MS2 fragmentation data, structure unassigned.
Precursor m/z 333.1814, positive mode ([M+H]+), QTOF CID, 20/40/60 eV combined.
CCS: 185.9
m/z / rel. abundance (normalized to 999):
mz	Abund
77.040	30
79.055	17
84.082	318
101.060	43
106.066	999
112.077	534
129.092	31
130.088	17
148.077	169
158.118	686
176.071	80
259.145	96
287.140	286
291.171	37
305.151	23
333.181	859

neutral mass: 332.1736
precursor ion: C18H25N2O4+
fragments: 287.140 C16H19N2O3+; 259.145 C15H19N2O2+; 176.071 C10H10NO2+; 158.118 C8H16NO2+; 148.077 C9H10NO+; 112.077 C6H10NO+; 106.066 C7H8N+; 84.082 C5H10N+
neutral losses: C2H6O (ethanol) to 287.140; C3H6O2 (C3H6O2 (methyl acetate or propionic acid)) to 259.145
diagnostic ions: 84.082 = tetrahydropyridinium (piperidine type), 77.040 = phenyl
formula: C18H24N2O4
rdbe: 8
groups: ester, amide, benzene ring, piperidine
smiles: CCOC(=O)C1CCCN(C(=O)Cc2ccc(NC(C)=O)cc2)C1
